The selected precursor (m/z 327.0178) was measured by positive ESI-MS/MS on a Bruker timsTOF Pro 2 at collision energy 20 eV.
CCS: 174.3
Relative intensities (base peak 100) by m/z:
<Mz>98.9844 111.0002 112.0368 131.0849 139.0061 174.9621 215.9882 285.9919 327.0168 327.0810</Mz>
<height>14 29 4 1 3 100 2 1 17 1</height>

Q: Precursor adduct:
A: [M+H]+
Q: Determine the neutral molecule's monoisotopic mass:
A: 326.0104
Q: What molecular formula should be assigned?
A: C11H10ClF3N2O2S
Q: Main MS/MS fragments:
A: 174.9621 C6H4ClO2S+, 112.0368 C3H5F3N+
Q: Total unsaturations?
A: 6
Q: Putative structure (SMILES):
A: N#CCCN(CC(F)(F)F)S(=O)(=O)c1ccc(Cl)cc1
